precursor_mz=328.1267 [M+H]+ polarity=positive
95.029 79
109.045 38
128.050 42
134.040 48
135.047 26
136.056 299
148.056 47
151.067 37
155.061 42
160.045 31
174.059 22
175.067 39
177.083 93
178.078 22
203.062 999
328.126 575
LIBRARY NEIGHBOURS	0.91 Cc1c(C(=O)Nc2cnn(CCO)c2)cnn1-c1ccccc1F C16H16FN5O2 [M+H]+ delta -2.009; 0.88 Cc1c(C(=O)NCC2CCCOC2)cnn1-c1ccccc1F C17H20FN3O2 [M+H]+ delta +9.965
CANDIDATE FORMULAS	C18H15F2N3O (+3.4 ppm), C12H18ClN7O2 (-5.0 ppm), C11H12F3N9 (+8.1 ppm); 50 CHNOPSFCl formulas within 10 ppm
FORMULA	C18H15F2N3O
PRECURSOR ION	C18H16F2N3O+
FRAGMENTS	203.062 C11H8FN2O+; 177.083 C10H10FN2+; 136.056 C8H7FN+; 134.040 C8H5FN+; 95.029 C6H4F+
SMILES	Cc1c(F)cccc1NC(=O)c1cnn(-c2ccccc2F)c1C
INSTRUMENT	Bruker timsTOF Pro 2
COLLISION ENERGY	20/40/60 eV combined
CCS	176.8
